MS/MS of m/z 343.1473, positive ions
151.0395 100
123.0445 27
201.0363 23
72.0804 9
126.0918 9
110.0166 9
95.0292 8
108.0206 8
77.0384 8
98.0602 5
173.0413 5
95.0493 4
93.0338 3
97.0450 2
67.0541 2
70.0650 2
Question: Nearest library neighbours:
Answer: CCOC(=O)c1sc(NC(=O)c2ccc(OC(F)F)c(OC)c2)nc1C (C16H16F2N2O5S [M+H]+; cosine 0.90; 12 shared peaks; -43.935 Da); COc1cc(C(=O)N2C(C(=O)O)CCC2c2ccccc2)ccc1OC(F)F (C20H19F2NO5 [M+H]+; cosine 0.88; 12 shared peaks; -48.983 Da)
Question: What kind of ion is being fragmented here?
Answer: [M+H]+
Question: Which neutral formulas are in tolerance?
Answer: C16H20F2N2O4 (+2.7 ppm), C12H25ClFN4O2P (+3.7 ppm), C12H22F3N4O2P (-9.4 ppm); 66 CHNOPSFCl formulas within 10 ppm
Question: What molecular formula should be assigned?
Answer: C16H20F2N2O4
Question: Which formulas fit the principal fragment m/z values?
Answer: 201.0363 C9H7F2O3+; 173.0413 C8H7F2O2+; 126.0918 C7H12NO+; 123.0445 C7H7O2+; 98.0602 C5H8NO+; 95.0493 C6H7O+; 77.0384 C6H5+; 72.0804 C4H10N+
Question: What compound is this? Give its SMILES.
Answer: COc1cc(C(=O)NCCC(=O)N2CCCC2)ccc1OC(F)F
Question: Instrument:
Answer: Bruker timsTOF Pro 2
Question: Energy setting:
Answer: 60 eV
Question: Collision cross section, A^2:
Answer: 184.8
